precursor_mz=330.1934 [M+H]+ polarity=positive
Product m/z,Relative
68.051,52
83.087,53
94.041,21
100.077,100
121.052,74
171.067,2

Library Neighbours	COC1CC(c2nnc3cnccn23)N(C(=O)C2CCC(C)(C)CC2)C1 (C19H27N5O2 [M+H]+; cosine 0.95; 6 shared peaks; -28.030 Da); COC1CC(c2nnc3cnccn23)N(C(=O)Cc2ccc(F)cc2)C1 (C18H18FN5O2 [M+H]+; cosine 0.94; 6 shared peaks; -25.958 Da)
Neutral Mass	329.1852
Formula	C17H23N5O2
Fragments	121.052 C5H5N4+; 100.077 C5H10NO+; 83.087 C6H11+
Rdbe	9
Smiles	COC1CC(c2nnc3cnccn23)N(C(=O)C2CCCCC2)C1
Instrument	Bruker timsTOF Pro 2
Collision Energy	60 eV
Ccs	183.2
